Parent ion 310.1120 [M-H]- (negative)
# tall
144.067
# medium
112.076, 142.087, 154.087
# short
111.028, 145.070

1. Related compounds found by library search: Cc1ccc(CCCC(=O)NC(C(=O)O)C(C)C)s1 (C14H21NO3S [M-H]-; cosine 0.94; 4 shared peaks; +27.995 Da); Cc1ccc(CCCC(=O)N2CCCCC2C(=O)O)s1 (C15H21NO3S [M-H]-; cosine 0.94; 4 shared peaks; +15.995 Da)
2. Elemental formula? C15H21NO4S
3. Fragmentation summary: 154.087 C8H12NO2-, 144.067 C6H10NO3-, 142.087 C7H12NO2-, 112.076 C6H10NO-
4. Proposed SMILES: C1(NC(=O)CCCc2ccc(C)s2)(C(=O)O)CCOCC1
5. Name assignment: 4-[4-(5-methylthiophen-2-yl)butanamido]oxane-4-carboxylic acid
6. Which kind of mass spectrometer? Bruker timsTOF Pro 2
7. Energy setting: 40 eV
8. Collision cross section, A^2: 180.0
